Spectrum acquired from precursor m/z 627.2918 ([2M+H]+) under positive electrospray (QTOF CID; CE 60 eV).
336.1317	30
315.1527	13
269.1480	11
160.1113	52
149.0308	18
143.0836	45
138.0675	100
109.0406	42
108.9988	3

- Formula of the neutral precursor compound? C17H19N3O3
- Give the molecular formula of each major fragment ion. 160.1113 C11H14N+; 143.0836 C11H11+; 138.0675 C6H8N3O+
- RDBE: 10
- What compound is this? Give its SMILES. Cc1cc(C(=O)N2CCC(C(=O)O)(c3ccccc3)CC2)n[nH]1
